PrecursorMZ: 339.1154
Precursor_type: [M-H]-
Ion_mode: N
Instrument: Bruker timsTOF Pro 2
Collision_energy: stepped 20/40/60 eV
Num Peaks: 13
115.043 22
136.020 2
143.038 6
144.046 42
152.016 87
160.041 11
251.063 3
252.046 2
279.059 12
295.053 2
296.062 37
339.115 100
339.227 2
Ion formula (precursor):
C19H16FN2O3-
Identify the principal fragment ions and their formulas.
296.062 C16H9FN2O3-, 152.016 C7H3FNO2-, 144.046 C9H6NO-
Can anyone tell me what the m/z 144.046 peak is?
C9H6NO-
Which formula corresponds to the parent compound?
C19H17FN2O3
Hydrogen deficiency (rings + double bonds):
12
Annotated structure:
CC(C)Oc1ccc(F)cc1NC(=O)c1cc2ccccc2c(=O)[nH]1
